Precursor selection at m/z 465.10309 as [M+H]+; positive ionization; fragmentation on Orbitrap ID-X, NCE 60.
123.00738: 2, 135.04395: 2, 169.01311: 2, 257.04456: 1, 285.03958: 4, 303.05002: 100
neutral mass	464.0955
candidate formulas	C21H20O12 (+0.7 ppm), C12H26Cl2F3N4O5P (-2.5 ppm), C19H17FN4O9 (-4.6 ppm); 208 CHNOPSFCl formulas within 5 ppm
formula	C21H20O12
fragments	303.05002 C15H11O7+, 285.03958 C15H9O6+
np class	Shikimates and Phenylpropanoids; Flavonoids
smiles	O=c1cc(-c2ccc(O)c(O)c2)oc2cc(OC3OC(CO)C(O)C(O)C3O)c(O)c(O)c12
name	6-Hydroxyluteolin 7-glucoside
reported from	Globularia alypum, Salvia rosmarinus, Salvia officinalis
